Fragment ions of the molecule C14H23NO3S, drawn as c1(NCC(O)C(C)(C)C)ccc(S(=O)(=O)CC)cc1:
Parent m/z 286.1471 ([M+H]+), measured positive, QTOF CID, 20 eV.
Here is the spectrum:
large (>30%)	198.0589
medium (5-30%)	200.0558 / 212.0746 / 268.1364 / 286.1471
